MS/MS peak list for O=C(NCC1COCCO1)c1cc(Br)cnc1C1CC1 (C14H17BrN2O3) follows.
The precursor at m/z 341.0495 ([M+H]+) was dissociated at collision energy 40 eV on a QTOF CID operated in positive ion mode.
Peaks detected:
strong (>30%): 117.0578 [C8H7N+] 145.0529 [C9H7NO+] 195.9764 [C8H7BrN+] 223.9711 [C9H7BrNO+]
medium (5-30%): 116.0504 [C8H6N+]
weak (<5%): 90.0468 194.9689 [C8H6BrN+] 252.9976 [C10H10BrN2O+]
